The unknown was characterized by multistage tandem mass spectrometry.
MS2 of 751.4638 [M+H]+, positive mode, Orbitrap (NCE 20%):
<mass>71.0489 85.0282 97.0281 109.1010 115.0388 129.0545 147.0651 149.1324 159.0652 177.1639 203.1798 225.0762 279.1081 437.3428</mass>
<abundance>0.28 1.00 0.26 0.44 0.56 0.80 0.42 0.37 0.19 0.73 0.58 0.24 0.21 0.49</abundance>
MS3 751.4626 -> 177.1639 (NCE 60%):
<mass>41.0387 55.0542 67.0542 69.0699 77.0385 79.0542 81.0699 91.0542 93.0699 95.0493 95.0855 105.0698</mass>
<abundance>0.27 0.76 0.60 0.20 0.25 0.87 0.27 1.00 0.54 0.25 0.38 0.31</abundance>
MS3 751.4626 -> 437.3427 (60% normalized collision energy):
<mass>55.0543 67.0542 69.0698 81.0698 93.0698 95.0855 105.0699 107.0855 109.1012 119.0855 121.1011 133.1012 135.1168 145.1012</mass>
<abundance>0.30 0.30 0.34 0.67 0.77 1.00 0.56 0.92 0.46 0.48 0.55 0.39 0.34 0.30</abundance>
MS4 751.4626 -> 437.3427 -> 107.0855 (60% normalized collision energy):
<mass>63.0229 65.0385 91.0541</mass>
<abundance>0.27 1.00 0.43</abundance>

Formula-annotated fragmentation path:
C41H67O12+ -(C28H46O12)-> C13H21+
C41H67O12+ -(C11H22O10)-> C30H45O2+ -(C22H34O2)-> C8H11+
formula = C41H66O12
class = Triterpenoids
smiles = C=C(C)C1CCC2(C(=O)O)CCC3(C)C(CCC4C5(C)CCC(OC6OCC(O)C(O)C6OC6OC(C)C(O)C(O)C6O)C(C)(CO)C5CCC43C)C12
name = Pulchinenoside A
